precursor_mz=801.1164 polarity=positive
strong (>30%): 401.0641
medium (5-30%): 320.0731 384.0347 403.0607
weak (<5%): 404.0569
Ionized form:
[2M+H]+
Molecular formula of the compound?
C19H16N2O4S2
Instrument:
Bruker timsTOF Pro 2
Energy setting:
40 eV
CCS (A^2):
264.3
